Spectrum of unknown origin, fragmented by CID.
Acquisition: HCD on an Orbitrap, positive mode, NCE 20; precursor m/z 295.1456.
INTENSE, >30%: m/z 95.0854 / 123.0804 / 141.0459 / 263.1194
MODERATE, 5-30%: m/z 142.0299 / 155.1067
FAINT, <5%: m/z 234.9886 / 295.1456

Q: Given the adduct [M+H]+, what is the neutral mass? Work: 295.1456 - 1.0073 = 294.1383 Da.
With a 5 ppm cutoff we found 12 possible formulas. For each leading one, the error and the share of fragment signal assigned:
C16H23O3P -0.5 ppm, 96%
C8H19FN8OS -1.1 ppm, 92%
C15H19FN2O3 +1.2 ppm, 99%
C9H20FN6O2P +4.7 ppm, 99%
Fragment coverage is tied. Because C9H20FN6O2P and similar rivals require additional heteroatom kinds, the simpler C15H19FN2O3 is chosen (+1.2 ppm; RDBE 7).
Product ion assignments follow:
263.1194 C14H16FN2O2+, loss of methanol (CH4O)
155.1067 C9H15O2+, loss of C6H5FN2O
141.0459 C6H6FN2O+, loss of C9H14O2
123.0804 C8H11O+, loss of C7H9FN2O2
95.0854 C7H11+, loss of C8H9FN2O3
Fragment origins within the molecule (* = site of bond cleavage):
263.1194 *C(=O)C1CCCCC1(C)NC(=O)c1ccc(F)cn1
155.1067 *C1(C)CCCCC1C(=O)OC
141.0459 *NC(=O)c1ccc(F)cn1
123.0804 *C(=O)C1CCCCC1(*)C
Assigned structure O(C)C(=O)C1CCCCC1(C)NC(=O)c1ccc(F)cn1; molecular formula C15H19FN2O3.
